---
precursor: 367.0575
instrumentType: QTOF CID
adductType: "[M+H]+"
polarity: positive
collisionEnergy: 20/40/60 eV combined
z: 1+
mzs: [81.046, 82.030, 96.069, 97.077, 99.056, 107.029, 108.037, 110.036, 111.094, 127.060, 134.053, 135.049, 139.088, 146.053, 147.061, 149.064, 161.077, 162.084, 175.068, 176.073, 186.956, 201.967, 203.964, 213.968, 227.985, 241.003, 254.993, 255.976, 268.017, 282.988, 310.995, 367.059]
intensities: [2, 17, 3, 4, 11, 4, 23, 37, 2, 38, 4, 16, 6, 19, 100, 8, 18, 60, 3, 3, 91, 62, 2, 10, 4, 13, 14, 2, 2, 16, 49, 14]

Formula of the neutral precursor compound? C15H16BrFN4O
Please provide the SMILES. O=C(NC(CC1CC1)c1cc(F)cc(Br)c1)c1n[nH]nc1C
